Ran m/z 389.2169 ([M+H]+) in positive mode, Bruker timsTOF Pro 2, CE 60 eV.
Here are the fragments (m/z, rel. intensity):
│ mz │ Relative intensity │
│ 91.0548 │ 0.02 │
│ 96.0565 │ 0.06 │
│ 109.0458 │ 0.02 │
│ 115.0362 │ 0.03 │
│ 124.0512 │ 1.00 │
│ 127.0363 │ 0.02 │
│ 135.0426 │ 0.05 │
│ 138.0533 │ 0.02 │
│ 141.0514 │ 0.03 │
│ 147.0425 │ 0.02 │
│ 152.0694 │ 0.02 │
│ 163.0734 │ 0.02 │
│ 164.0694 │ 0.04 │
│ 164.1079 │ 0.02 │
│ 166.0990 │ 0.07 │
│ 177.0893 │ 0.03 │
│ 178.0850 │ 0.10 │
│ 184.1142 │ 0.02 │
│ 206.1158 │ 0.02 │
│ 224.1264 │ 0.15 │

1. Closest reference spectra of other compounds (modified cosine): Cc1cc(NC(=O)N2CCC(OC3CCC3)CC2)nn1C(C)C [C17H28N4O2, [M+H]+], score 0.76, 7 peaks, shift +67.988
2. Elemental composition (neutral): C18H27F3N4O2
3. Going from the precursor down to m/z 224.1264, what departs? C8H11N3O
4. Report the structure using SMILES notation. C1CC(C(F)(F)F)C2(CCOCC2)CN1C(=O)Nc1cc(C)n(C(C)C)n1
5. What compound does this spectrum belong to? N-[5-methyl-1-(propan-2-yl)-1H-pyrazol-3-yl]-5-(trifluoromethyl)-9-oxa-2-azaspiro[5.5]undecane-2-carboxamide
